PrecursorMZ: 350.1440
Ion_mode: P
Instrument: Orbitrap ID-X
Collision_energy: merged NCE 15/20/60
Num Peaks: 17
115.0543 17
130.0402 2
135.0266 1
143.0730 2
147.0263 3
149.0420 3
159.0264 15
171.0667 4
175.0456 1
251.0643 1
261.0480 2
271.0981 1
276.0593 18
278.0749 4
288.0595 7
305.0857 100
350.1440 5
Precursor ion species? [M+H]+
Formula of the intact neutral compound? C19H19N5S
Tentative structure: CN(C)C(CNc1ncnc2cnccc12)c1csc2ccccc12
